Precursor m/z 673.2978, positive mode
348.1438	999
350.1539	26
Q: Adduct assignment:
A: [2M+Na]+
Q: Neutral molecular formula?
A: C17H19N5O2
Q: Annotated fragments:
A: 348.1438 C17H19N5NaO2+
Q: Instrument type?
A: Bruker timsTOF Pro 2
Q: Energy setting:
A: 20 eV
Q: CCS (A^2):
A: 256.1
